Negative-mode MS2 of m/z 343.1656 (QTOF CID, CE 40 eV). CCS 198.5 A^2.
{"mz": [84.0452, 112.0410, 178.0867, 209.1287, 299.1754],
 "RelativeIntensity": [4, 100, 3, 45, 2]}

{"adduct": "[M-H]-", "formula": "C19H24N2O4", "fragments": "209.1287 C11H17N2O2-, 112.0410 C5H6NO2-, 84.0452 C4H6NO-", "smiles": "CN(Cc1ccc(C(=O)O)cc1)C(=O)C1CC(=O)N(C2CCCC2)C1"}
